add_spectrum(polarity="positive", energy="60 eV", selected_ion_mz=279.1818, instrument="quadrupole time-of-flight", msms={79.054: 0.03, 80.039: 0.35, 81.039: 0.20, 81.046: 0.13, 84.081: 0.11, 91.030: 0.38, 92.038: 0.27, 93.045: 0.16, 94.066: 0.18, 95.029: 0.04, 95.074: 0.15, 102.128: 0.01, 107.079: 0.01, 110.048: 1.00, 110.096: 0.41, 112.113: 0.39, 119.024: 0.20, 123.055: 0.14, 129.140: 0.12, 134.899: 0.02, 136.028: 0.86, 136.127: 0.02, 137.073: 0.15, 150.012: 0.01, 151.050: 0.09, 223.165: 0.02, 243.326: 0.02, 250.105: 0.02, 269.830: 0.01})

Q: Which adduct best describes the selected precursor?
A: [M+H]+
Q: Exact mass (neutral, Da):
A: 278.1743
Q: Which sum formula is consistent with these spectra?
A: C14H22N4O2
Q: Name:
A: 3-(2-methoxypyridin-3-yl)-1-[(1-methylpiperidin-3-yl)methyl]urea
Q: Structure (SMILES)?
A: C1(CNC(=O)Nc2cccnc2OC)CCCN(C)C1
